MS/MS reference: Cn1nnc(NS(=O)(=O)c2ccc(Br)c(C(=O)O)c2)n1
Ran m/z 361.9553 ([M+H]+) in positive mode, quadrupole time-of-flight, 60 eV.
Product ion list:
m/z;RelativeIntensity;assignment
186.9397;100;
107.0131;74;
158.9445;54;
262.9029;43;C7H4BrO4S+
142.9496;40;
201.0645;34;
152.9344;33;C6H2Br+
79.0187;17;
181.9359;15;
116.9343;12;
169.9372;10;
